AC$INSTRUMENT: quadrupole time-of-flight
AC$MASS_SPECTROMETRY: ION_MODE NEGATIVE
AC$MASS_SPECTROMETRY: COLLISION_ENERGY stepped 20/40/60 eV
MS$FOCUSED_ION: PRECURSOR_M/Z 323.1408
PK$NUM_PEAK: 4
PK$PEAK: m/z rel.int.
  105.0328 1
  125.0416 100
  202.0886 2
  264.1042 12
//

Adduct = [M-H]-
Formula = C16H21FN2O4
Fragments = 264.1042 C14H15FNO3-; 125.0416 C7H6FO-
Name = 2-{1-[2-(2-fluoro-5-methylphenoxy)acetyl]-3-hydroxypiperidin-3-yl}acetamide
Smiles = Cc1ccc(F)c(OCC(=O)N2CCCC(O)(CC(N)=O)C2)c1
